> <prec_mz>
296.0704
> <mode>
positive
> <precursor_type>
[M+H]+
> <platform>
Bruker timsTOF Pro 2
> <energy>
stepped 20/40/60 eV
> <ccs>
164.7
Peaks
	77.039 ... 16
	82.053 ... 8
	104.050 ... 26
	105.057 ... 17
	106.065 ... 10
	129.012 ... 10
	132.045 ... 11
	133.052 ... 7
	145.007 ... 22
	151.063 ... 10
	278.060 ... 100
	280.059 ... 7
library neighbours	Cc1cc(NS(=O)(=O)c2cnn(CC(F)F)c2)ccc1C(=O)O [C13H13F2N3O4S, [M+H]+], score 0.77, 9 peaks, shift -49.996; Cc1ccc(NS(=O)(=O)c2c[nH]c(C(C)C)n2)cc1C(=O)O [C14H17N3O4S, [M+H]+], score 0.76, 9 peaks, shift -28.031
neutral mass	295.0627
candidate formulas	C12H13N3O4S (+1.5 ppm), C7H8F3N7O3 (-3.2 ppm), C13H14FN3S2 (+6.1 ppm), C12H13F4NOS (-7.7 ppm); 52 CHNOPSFCl formulas within 10 ppm
formula	C12H13N3O4S
neutral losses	H2O (water) to 278.060
smiles	Cc1ccc(NS(=O)(=O)c2cnn(C)c2)cc1C(=O)O
name	2-methyl-5-(1-methyl-1H-pyrazole-4-sulfonamido)benzoic acid
